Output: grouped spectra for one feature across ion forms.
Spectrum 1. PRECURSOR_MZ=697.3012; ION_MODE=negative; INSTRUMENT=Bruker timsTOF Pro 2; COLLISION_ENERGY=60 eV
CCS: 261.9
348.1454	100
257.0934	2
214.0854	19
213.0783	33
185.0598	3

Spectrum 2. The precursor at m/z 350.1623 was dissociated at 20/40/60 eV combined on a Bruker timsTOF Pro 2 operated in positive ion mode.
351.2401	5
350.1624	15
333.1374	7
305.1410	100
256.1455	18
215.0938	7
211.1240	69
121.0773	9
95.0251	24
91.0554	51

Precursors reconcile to 349.1542 from 697.3012 as [2M-H]-, 349.1550 from 350.1623 as [M+H]+.
{"formula": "C19H19N5O2", "fragments": "from the [M+H]+ precursor, 305.1410 C18H17N4O+; 256.1455 C15H18N3O+; 211.1240 C14H15N2+; 95.0251 C4H3N2O+; 91.0554 C7H7+", "name": "N-{3-[benzyl(carbamoylmethyl)amino]phenyl}-1H-imidazole-5-carboxamide", "smiles": "NC(=O)CN(Cc1ccccc1)c1cccc(NC(=O)c2cnc[nH]2)c1"}
